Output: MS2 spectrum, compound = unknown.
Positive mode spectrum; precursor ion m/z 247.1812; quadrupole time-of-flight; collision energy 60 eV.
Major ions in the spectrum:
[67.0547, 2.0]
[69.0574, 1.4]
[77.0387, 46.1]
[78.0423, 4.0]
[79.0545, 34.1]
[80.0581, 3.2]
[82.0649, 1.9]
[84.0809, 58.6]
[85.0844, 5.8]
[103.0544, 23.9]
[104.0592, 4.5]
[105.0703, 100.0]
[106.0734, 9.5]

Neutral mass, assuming [M+H]+: 247.1812 - 1.0073 = 246.1739 Da.
How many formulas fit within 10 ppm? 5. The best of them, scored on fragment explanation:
C12H23FN2O2 -1.8 ppm, 28%
C15H22N2O +2.9 ppm, 91%
C8H19FN8 +9.2 ppm, 33%
The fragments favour C15H22N2O (+2.9 ppm; RDBE 6).
Breaking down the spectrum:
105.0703 C8H9+, loss of C7H14N2O
103.0544 C8H7+, loss of C7H16N2O
84.0809 C5H10N+, loss of C10H13NO; tetrahydropyridinium (piperidine type)
79.0545 C6H7+, loss of C9H16N2O
77.0387 C6H5+, loss of C9H18N2O; phenyl
Substructures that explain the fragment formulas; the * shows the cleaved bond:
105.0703 *Cc1ccc(C)cc1
103.0544 *Cc1ccc(C)cc1
79.0545 *c1ccc(*)cc1
77.0387 *c1ccc(*)cc1
Note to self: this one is CNC1CCCN(C(=O)Cc2ccc(C)cc2)C1, C15H22N2O.
